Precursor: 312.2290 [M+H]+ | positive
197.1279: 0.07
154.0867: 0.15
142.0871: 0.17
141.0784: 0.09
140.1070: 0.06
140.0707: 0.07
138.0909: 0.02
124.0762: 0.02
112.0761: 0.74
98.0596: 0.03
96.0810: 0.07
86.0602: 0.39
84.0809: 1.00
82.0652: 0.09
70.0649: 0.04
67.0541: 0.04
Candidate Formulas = C13H30FN3O4 (-1.0 ppm), C16H29N3O3 (+2.7 ppm), C14H31F2N3S (+3.4 ppm), C14H26FN7 (-5.3 ppm), C11H27F2N7O (-9.0 ppm); 11 CHNOPSFCl formulas within 10 ppm
Formula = C16H29N3O3
Smiles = CC1CN(CC2CCCN2C(=O)C2CNCCO2)CC(C)O1
Instrument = Bruker timsTOF Pro 2
Collision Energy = 60 eV
Ccs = 177.0
